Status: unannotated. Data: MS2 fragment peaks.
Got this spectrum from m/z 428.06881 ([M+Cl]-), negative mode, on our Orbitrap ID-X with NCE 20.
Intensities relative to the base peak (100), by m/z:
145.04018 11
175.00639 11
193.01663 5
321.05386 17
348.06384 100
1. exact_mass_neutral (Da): 393.0993
2. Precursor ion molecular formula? C20H16Cl2N5O2-
3. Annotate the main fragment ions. 321.05386 C17H10ClN4O-, 175.00639 C9H4ClN2-, 145.04018 C8H5N2O-
4. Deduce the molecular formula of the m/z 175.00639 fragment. C9H4ClN2-
5. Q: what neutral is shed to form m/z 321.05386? C3H6ClNO
6. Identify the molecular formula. C20H16ClN5O2
7. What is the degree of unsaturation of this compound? 15
8. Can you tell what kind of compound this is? Benzene and substituted derivatives / Benzonitriles
9. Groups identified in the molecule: alcohol, aniline nitrogen, nitrile, benzene ring, aryl chloride
10. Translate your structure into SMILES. Cc1c(NC(c2nnc(-c3ccc(C#N)cc3)o2)C(C)O)ccc(C#N)c1Cl
